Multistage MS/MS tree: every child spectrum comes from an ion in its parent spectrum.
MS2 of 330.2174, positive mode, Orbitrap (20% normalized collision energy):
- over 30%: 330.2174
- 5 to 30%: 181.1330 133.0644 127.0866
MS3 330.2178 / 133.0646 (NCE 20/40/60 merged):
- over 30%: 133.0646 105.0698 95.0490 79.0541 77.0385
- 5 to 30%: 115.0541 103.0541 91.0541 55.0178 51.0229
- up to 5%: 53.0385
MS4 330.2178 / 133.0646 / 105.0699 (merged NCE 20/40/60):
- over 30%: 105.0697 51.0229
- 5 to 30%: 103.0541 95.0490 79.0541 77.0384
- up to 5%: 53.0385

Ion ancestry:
C19H28N3O2+, minus C10H19N3O gives C9H9O+, minus CO gives C8H9+
Q: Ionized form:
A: [M+H]+
Q: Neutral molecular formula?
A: C19H27N3O2
Q: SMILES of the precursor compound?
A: CCc1ccccc1C(=O)NC1CCN(C2CCN(C)C2=O)CC1
